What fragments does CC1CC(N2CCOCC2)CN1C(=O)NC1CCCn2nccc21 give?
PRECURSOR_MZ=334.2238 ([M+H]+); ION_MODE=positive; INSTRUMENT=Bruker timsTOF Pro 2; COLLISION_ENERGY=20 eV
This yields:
	121.0768 1.00 = C7H9N2+
	129.1032 0.02 = C6H13N2O+
	155.0822 0.22 = C7H11N2O2+
	164.0826 0.09 = C8H10N3O+
	171.1499 0.06 = C9H19N2O+
	172.1089 0.02 = C7H14N3O2+
	197.1296 0.18 = C10H17N2O2+
	214.1558 0.89 = C10H20N3O2+
	334.2243 0.57 = C17H28N5O2+
Collision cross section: 179.1
